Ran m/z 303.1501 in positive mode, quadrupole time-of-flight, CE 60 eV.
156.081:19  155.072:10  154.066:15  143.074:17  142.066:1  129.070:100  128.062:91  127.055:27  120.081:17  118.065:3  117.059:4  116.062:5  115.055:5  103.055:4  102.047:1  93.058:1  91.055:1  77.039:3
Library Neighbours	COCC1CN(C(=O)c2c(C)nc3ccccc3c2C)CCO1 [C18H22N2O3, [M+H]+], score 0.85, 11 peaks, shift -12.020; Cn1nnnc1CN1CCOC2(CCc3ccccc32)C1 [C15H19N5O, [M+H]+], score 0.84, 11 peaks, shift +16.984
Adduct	[M+H]+
Candidate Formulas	C20H18N2O (+3.0 ppm), C10H16F2N8O (+4.3 ppm), C9H18N8O4 (-7.5 ppm), C7H23ClN8OS (+8.0 ppm); 31 CHNOPSFCl formulas within 10 ppm
Formula	C20H18N2O
Fragments	129.070 C10H9+, 128.062 C10H8+, 127.055 C10H7+
Diagnostic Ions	77.039 = phenyl
Groups	amide; aniline nitrogen; benzene ring
Smiles	c1cc(NCC(=O)N2CCc3ccccc32)c2ccccc2c1
